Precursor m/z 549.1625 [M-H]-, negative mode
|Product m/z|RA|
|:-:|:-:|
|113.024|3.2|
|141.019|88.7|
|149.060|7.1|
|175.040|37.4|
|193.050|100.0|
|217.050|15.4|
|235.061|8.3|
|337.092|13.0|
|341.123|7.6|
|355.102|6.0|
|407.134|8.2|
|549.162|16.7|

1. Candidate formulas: C26H30O13 (+2.1 ppm), C17H36Cl2N8O4S2 (+3.6 ppm), C20H39O11PS2 (+4.8 ppm), C19H36ClF5N2O4S2 (-5.0 ppm); 318 CHNOPSFCl formulas within 5 ppm
2. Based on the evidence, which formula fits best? C26H30O13
3. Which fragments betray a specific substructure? 113.024 = hexuronic-acid or hexose ring fragment
4. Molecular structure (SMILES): C1COC(=O)C2=COC(OC3OC(CO)C(O)C(OC(=O)C=Cc4ccc(O)c(OC)c4)C3O)C(C=C)C12O
5. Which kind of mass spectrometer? Orbitrap ID-X
6. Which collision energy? NCE 20
